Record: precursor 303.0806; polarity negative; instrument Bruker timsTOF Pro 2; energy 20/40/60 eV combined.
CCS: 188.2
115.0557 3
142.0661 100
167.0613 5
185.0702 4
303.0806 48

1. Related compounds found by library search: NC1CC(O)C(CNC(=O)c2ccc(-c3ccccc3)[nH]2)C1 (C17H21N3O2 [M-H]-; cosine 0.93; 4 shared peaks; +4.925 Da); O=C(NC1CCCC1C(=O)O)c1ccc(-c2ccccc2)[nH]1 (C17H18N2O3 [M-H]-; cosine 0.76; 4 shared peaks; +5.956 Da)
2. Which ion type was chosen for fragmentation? [M-H]-
3. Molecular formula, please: C15H16N2O3S
4. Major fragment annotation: 185.0702 C11H9N2O-; 167.0613 C11H7N2-; 142.0661 C10H8N-
5. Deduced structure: O=C(NC1CCS(=O)(=O)C1)c1c[nH]cc1-c1ccccc1
6. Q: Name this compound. N-(1,1-dioxo-1lambda6-thiolan-3-yl)-4-phenyl-1H-pyrrole-3-carboxamide
